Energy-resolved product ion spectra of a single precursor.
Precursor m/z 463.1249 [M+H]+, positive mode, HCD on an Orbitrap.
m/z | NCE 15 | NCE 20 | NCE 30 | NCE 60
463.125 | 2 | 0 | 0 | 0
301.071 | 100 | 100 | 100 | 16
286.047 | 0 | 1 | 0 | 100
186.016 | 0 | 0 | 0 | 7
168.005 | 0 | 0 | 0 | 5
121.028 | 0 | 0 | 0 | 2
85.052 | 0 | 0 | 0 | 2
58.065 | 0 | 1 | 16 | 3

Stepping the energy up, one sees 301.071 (C16H13O6+) lose its lead to 286.047 (C15H10O6+).
Q: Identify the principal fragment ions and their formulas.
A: 301.071 C16H13O6+, 286.047 C15H10O6+
Q: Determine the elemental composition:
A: C22H22O11
Q: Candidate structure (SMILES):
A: COc1c(OC2OC(CO)C(O)C(O)C2O)cc2oc(-c3ccc(O)cc3)cc(=O)c2c1O
Q: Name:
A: Homoplantaginin
Q: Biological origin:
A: Salvia rosmarinus, Scutellaria albida, Salvia officinalis, Eriocaulon buergerianum and others
